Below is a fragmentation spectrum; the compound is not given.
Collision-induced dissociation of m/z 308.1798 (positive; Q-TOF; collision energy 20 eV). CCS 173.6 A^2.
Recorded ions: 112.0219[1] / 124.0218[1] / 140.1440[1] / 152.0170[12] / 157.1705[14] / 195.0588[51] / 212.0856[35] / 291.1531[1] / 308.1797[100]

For [M+H]+ the neutral molecule weighs 308.1798 - 1.0073 = 307.1725.
Accurate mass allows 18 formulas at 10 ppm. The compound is C16H25N3OS (+2.2 ppm, 6 rings plus double bonds).
Product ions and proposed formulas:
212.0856 C9H14N3OS+, loss of C7H12
195.0588 C9H11N2OS+, loss of C7H15N
157.1705 C9H21N2+, loss of C7H5NOS
152.0170 C7H6NOS+, loss of C9H20N2
Substructure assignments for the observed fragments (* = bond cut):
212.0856 *NCCNC(=O)CSc1ccncc1
195.0588 *CCNC(=O)CSc1ccncc1
157.1705 *NCCNC1CCCCCC1
152.0170 *C(=O)CSc1ccncc1
These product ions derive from O=C(CSc1ccncc1)NCCNC1CCCCCC1, molecular formula C16H25N3OS.
